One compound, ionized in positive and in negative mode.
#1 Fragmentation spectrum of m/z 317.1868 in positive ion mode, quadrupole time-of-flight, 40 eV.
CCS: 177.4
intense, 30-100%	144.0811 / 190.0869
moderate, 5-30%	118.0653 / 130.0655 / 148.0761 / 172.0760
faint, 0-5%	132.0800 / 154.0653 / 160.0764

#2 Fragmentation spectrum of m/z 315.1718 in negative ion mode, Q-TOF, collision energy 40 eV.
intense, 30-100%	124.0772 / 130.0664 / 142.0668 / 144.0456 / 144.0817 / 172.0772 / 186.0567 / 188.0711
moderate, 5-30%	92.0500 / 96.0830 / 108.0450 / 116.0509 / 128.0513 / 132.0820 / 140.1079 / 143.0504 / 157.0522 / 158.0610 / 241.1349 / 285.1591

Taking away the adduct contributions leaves 316.1795 from 317.1868 as [M+H]+, 316.1791 from 315.1718 as [M-H]-.
Which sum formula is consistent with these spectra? C18H24N2O3. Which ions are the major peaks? from the [M+H]+ precursor, 190.0869 C11H12NO2+; 148.0761 C9H10NO+; 144.0811 C10H10N+; 130.0655 C9H8N+; 118.0653 C8H8N+. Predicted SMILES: CC1CCN(C(=O)CN2CC(CC(=O)O)c3ccccc32)CC1.
